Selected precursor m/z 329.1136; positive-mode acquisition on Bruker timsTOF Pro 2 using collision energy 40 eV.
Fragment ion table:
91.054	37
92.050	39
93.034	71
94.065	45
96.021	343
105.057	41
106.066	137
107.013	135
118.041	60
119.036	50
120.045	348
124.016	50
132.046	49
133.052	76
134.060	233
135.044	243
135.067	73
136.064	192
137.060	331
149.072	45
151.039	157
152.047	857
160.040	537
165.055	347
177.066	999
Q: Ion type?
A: [M+H]+
Q: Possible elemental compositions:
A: C10H22ClN4O4P (-1.2 ppm), C17H16N2O5 (+1.2 ppm), C18H12N6O (-2.9 ppm), C16H19F2O3P (+7.1 ppm); 68 CHNOPSFCl formulas within 10 ppm
Q: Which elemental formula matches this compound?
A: C17H16N2O5
Q: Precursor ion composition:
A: C17H17N2O5+
Q: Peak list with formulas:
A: 177.066 C9H9N2O2+, 160.040 C9H6NO2+, 120.045 C7H6NO+
Q: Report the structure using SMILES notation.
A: NC(=O)c1ccc(NC(=O)COc2ccc3c(c2)OCCO3)cc1
Q: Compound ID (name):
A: 4-[2-(2,3-dihydro-1,4-benzodioxin-6-yloxy)acetamido]benzamide
